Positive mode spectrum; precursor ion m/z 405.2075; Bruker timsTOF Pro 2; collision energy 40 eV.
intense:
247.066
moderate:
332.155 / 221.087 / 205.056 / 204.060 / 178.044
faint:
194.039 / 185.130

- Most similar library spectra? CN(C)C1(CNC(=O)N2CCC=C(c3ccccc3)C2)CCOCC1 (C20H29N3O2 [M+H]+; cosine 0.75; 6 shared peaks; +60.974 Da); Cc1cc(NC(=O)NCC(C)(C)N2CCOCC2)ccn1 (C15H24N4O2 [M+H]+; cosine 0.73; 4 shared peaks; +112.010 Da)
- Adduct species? [M+H]+
- Anyone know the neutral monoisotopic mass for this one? 404.1994
- Molecular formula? C19H28N6O2S
- Which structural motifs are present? amide, urea, piperazine, thiophene, pyrimidine
- Report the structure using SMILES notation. CC(C)CC(NC(=O)N1CCN(c2ncnc3sccc23)CC1)C(=O)N(C)C
- Exam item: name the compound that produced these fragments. N,N,4-trimethyl-2-[(4-{thieno[2,3-d]pyrimidin-4-yl}piperazine-1-carbonyl)amino]pentanamide
